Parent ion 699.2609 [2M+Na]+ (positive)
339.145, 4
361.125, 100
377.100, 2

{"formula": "C16H17F3N4O", "instrument": "Bruker timsTOF Pro 2", "collision_energy": "20 eV", "ccs": "236.2"}
